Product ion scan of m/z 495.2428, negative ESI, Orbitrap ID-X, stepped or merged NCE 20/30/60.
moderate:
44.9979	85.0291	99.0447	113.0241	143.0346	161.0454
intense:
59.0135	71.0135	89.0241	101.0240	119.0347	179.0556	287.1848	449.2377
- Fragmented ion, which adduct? [M+HCOO]-
- Write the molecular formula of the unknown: C21H38O10
- Functional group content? alcohol; glycoside
- Canonical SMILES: C(O)C1OC(OC2C(C(C)(C)O)CCC3(CO)C(O)CCC(C)(O)C23)C(O)C(O)C1O
- What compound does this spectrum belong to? Dictamnoside D
- Name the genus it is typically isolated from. Dictamnus
